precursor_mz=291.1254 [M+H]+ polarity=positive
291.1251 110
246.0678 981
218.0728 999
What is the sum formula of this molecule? C14H15FN4O2. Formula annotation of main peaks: 246.0678 C12H9FN3O2+; 218.0728 C11H9FN3O+. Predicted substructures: amide; benzene ring; pyrimidine; aryl fluoride. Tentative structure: CCNC(=O)CNc1nccc(Oc2ccc(F)cc2)n1. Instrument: Bruker timsTOF Pro 2. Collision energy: 20 eV. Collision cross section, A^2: 170.5.
